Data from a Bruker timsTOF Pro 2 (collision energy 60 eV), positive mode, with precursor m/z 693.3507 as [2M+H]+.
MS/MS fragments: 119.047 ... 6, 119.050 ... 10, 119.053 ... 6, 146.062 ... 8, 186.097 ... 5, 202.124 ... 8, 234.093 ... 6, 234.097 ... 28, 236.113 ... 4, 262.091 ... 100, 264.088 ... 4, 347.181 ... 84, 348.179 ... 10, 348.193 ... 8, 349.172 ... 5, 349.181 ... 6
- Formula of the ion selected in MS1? C38H53N4O4S2+
- Major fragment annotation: 262.091 C14H16NO2S+, 234.093 C13H16NOS+, 202.124 C13H16NO+, 146.062 C6H12NOS+, 119.050 C8H7O+
- Formula: C19H26N2O2S
- From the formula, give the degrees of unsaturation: 8
- Top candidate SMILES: C1CCNC(=O)C(SCc2cccc(C(=O)N3CCCCC3)c2)C1
- Name: 3-({[3-(piperidine-1-carbonyl)phenyl]methyl}sulfanyl)azepan-2-one
